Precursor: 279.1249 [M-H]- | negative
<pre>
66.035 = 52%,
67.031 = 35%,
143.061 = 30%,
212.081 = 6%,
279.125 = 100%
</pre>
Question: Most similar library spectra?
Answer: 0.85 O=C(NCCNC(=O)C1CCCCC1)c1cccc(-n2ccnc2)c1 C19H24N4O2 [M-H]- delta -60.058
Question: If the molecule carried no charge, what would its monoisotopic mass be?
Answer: 280.1324
Question: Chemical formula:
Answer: C16H16N4O
Question: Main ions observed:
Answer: 143.061 C9H7N2-; 67.031 C3H3N2-; 66.035 C4H4N-
Question: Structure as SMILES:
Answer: O=C(NCCn1cccc1)c1cccc(-n2cccn2)c1
Question: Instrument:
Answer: Bruker timsTOF Pro 2
Question: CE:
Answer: stepped 20/40/60 eV
Question: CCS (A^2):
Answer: 172.3
